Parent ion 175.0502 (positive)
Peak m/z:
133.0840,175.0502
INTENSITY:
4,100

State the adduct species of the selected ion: [M+H]+
What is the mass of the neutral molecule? 174.0429
Formulas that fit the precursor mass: C9H6N2O2 (0.0 ppm), C6H10ClF3 (+3.5 ppm), C4H7ClN6 (+4.9 ppm)
Chemical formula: C9H6N2O2
Instrument: Orbitrap ID-X
Energy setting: NCE 20%
